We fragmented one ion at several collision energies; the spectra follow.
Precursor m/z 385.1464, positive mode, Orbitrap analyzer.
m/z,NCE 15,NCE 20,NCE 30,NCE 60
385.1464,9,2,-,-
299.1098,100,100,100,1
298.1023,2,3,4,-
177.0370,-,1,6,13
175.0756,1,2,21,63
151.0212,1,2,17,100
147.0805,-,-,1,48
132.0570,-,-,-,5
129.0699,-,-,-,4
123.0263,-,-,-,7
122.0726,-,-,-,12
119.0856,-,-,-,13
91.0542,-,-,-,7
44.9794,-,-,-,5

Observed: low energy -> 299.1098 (C18H19O2S+) base peak; high energy -> 151.0212 (C8H7OS+) base peak.
ADDUCT: [M+H]+
FRAGMENTS: 299.1098 C18H19O2S+, 177.0370 C10H9OS+, 175.0756 C11H11O2+, 151.0212 C8H7OS+, 147.0805 C10H11O+, 122.0726 C8H10O+, 119.0856 C9H11+
FORMULA: C22H24O4S
SMILES: CSc1ccc(C(=O)C=Cc2cc(C)c(OC(C)(C)C(=O)O)c(C)c2)cc1
NAME: Elafibranor
